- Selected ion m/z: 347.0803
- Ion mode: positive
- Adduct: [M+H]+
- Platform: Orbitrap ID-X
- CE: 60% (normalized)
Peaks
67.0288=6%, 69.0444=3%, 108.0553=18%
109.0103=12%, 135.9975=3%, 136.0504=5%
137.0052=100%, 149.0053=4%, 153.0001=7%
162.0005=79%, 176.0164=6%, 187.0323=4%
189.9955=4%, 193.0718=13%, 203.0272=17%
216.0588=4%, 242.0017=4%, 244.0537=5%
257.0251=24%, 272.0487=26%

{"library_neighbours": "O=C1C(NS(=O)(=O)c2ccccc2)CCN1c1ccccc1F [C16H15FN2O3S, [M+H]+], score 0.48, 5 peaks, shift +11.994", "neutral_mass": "346.0736", "formula": "C15H14N4O4S", "rdbe": "11", "smiles": "Cn1c(=O)c2nc(Sc3ccccc3C(=O)O)n(C)c2n(C)c1=O"}
